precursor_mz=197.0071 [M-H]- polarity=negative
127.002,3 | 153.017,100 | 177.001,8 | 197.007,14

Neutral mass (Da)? 198.0151
Which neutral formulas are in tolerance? C4H8ClFN4S (+0.8 ppm), C12H6OS (+2.2 ppm), C9H7FO2S (-3.5 ppm), C7HF3N4 (-4.8 ppm); 5 CHNOPSFCl formulas within 5 ppm
Give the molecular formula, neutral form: C9H7FO2S
Which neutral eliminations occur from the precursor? FH (hydrogen fluoride) to 177.001; CO2 (carbon dioxide) to 153.017
Deduced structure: c1cc(F)c2c(c1)SC(C(=O)O)C2
MS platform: Orbitrap ID-X
Energy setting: NCE 20%
